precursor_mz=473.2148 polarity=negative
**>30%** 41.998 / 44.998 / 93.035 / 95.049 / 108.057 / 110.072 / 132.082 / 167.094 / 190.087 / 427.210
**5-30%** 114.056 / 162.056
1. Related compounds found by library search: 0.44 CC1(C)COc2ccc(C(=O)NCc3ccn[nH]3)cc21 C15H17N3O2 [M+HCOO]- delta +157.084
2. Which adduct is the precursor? [M+HCOO]-
3. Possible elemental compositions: C21H28N6O4 (-1.4 ppm), C16H37ClN6OS2 (+1.7 ppm), C18H34F2N2O5S (+2.2 ppm), C19H27F3N6O2 (+4.3 ppm); 58 CHNOPSFCl formulas within 5 ppm
4. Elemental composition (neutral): C21H28N6O4
5. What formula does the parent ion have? C22H29N6O6-
6. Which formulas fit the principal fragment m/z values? 427.210 C21H27N6O4-; 190.087 C11H12NO2-; 167.094 C7H11N4O-; 132.082 C9H10N-; 110.072 C5H8N3-; 108.057 C5H6N3-; 95.049 C4H5N3-; 41.998 CNO-
7. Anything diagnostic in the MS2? 41.998 = cyanate
8. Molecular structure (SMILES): CNC(=O)Cn1nc(NC(=O)NC(C)c2ccc(OCC(=O)NC3CC3)cc2)cc1C
9. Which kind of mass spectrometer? Orbitrap ID-X, MSn scans merged into one pseudo-MS2
10. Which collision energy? stepped or merged NCE 15/20/40/60
